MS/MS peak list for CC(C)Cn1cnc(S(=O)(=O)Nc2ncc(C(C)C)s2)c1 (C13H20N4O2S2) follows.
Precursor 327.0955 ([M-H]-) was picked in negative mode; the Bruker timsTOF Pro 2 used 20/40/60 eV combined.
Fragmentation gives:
mz:327.095 int:100 C13H19N4O2S2-
mz:187.055 int:59 C7H11N2O2S-
mz:123.092 int:45 C7H11N2-
mz:140.041 int:36 C6H8N2S-
mz:125.017 int:28 C5H5N2S-
mz:139.033 int:26 C6H7N2S-
mz:98.006 int:3
